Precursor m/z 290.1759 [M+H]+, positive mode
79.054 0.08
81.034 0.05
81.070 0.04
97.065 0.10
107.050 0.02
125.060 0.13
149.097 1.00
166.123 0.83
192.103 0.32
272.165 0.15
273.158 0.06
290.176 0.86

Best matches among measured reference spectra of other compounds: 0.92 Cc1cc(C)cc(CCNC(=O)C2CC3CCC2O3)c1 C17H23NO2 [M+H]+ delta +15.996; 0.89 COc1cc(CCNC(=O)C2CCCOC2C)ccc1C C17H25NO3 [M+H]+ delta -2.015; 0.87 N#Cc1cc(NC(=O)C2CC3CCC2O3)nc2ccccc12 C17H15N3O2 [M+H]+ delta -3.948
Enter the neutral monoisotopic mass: 289.1678
Assigned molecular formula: C17H23NO3
Molecular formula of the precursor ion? C17H24NO3+
Enter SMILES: Cc1ccc(CCNC(=O)C2CC3CCC2O3)cc1OC
Instrument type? Bruker timsTOF Pro 2
CE: 20 eV
Collision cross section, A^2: 169.9
